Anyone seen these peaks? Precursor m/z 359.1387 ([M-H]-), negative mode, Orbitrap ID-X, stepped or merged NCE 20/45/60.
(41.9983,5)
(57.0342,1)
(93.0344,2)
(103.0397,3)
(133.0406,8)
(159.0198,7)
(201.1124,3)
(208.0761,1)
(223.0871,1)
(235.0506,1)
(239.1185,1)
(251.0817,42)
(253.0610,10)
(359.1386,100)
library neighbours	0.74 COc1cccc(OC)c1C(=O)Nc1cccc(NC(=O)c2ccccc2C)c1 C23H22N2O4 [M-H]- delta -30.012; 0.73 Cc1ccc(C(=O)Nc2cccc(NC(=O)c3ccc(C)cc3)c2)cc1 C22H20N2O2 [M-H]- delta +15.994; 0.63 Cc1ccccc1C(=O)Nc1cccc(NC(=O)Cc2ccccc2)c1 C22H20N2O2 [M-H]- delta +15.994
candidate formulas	C18H24F3O2P (-1.7 ppm), C12H21ClF4N6 (+2.1 ppm), C18H16N8O (+3.5 ppm), C22H20N2O3 (-3.9 ppm); 44 CHNOPSFCl formulas within 5 ppm
formula	C22H20N2O3
precursor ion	C22H19N2O3-
rdbe	14
smiles	COc1ccccc1C(=O)Nc1cccc(NC(=O)c2cccc(C)c2)c1
